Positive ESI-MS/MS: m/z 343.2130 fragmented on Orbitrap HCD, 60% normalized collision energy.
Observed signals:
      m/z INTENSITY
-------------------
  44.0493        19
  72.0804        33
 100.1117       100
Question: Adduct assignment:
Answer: [M+H]+
Question: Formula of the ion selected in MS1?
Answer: C19H27N4O2+
Question: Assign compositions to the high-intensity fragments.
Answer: 100.1117 C6H14N+; 72.0804 C4H10N+; 44.0493 C2H6N+
Question: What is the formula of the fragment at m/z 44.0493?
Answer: C2H6N+
Question: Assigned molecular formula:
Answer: C19H26N4O2
Question: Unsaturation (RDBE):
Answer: 9
Question: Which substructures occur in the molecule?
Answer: ester; tertiary amine; benzene ring; imidazole
Question: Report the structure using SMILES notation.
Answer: CCOC(=O)c1c(C)nc2n(CCN(CC)CC)c3ccccc3n12
